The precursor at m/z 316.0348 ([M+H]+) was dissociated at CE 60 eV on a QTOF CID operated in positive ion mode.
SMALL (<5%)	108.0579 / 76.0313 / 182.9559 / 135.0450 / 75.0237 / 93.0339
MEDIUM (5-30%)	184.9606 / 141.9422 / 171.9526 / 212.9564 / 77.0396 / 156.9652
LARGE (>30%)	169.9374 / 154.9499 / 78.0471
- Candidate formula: C13H15BrFNO2
- In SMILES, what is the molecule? COc1ccc(Br)c(C(=O)NC2CCCC2F)c1
